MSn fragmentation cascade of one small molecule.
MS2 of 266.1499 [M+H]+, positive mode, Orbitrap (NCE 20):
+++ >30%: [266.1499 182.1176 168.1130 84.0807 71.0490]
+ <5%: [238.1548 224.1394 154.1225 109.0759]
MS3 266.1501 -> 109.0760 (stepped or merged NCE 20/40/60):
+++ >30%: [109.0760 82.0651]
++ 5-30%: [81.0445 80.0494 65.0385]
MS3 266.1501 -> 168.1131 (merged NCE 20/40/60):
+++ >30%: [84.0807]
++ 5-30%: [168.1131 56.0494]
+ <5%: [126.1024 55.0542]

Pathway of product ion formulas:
C13H20N3O3+ -(C7H11NO3)-> C6H9N2+
C13H20N3O3+ -(C5H6O2)-> C8H14N3O+
1. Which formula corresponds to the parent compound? C13H19N3O3
2. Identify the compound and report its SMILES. Cc1nc(C2CCCCN2C(=O)C2CCCO2)no1
